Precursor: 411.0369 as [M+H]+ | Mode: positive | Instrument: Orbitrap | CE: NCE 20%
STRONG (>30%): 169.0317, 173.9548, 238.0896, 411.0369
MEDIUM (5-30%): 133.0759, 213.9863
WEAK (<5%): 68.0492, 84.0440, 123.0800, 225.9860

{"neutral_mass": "410.0300", "precursor_ion": "C17H20BrN2O3S+", "fragments": "238.0896 C12H16NO2S+; 213.9863 C8H9BrNO+; 173.9548 C5H5BrNO+; 169.0317 C8H9O2S+; 133.0759 C8H9N2+", "formula": "C17H19BrN2O3S", "rdbe": "9", "groups": "sulfonamide, benzene ring, pyridine, pyrrolidine, aryl bromide", "smiles": "Cc1ccc(S(=O)(=O)N2CCC(Oc3ncccc3Br)C2)cc1C"}
